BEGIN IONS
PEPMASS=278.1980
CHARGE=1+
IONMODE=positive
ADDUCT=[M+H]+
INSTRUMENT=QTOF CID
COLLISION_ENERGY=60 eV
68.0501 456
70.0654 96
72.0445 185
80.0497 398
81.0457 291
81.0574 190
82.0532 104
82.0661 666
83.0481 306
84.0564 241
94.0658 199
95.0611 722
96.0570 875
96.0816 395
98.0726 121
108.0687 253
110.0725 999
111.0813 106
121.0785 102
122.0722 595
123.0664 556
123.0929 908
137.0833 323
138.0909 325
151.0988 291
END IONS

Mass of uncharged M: 277.1903
Elemental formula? C14H23N5O
Elemental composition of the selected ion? C14H24N5O+
Notes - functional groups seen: amide; tertiary amine
Predicted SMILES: Cc1nnc2n1CCN(CCC(=O)NC1CCCC1)C2
